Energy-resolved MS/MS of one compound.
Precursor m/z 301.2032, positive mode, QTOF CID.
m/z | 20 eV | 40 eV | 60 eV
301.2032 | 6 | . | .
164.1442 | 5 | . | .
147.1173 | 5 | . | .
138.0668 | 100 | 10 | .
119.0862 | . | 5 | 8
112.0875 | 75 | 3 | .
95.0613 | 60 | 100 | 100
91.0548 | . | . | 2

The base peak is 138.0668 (C6H8N3O+) when the collision energy is low and 95.0613 (C5H7N2+) when it is high.
Question: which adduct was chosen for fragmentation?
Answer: [M+H]+
Question: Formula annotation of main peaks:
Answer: 138.0668 C6H8N3O+; 112.0875 C5H10N3+; 95.0613 C5H7N2+
Question: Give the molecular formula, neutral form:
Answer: C17H24N4O
Question: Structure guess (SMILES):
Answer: n1ccn(C)c1CNC(=O)NC(C)Cc1cc(C)cc(C)c1
